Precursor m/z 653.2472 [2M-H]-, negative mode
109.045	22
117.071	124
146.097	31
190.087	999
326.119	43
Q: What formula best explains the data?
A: C19H18FNO3
Q: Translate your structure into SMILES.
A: O=C(O)C1CN(C(=O)Cc2ccc(F)cc2)CC1c1ccccc1
Q: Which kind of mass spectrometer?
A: Bruker timsTOF Pro 2
Q: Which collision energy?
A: 60 eV
Q: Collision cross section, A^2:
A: 250.6
